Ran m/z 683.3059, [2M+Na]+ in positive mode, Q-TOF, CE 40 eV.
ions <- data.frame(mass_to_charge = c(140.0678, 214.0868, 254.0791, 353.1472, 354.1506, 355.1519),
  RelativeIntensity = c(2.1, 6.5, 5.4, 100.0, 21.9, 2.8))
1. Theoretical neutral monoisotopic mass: 330.1580
2. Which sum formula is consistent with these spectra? C18H22N2O4
3. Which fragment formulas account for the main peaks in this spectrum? 353.1472 C18H22N2NaO4+, 214.0868 C13H12NO2+
4. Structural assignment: CC(C)C(NC(=O)CCCc1ncc(-c2ccccc2)o1)C(=O)O
